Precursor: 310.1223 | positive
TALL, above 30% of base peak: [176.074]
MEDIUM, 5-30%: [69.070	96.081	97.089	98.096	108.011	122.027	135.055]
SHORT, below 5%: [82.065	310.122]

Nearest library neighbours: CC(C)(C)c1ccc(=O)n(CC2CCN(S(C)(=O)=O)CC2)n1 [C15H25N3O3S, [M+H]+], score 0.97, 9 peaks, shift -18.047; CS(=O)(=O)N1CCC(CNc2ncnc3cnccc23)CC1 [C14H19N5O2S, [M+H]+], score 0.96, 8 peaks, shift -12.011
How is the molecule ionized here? [M+H]+
Candidate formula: C14H19N3O3S
What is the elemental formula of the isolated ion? C14H20N3O3S+
Substructures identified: sulfonamide; benzene ring; piperidine
Best-matching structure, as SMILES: CS(=O)(=O)N1CCC(CNc2nc3ccccc3o2)CC1
Which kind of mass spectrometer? Orbitrap ID-X
Energy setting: 45% (normalized)
